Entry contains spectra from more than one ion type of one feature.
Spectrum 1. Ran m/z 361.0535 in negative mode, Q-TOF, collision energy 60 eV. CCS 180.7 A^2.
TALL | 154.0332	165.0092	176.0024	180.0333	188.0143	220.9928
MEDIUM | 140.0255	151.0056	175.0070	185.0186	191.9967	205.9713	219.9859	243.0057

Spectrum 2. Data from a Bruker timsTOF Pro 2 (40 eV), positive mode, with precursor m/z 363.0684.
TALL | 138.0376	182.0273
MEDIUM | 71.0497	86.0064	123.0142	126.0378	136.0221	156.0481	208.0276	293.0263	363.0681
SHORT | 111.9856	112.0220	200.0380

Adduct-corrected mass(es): 362.0608 from 361.0535 as [M-H]-; 362.0611 from 363.0684 as [M+H]+.
1. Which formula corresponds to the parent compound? C16H15ClN4O2S
2. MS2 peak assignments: from the [M-H]- precursor, 191.9967 C8H3ClN3O-, 180.0333 C8H7ClN3-, 176.0024 C8H3ClN3-, 154.0332 C7H8NOS-, 151.0056 C7H4ClN2-
3. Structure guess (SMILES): Cn1c(NC(=O)c2csc(C3CCCO3)n2)nc2cccc(Cl)c21
4. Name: N-(7-chloro-1-methyl-1H-1,3-benzodiazol-2-yl)-2-(oxolan-2-yl)-1,3-thiazole-4-carboxamide
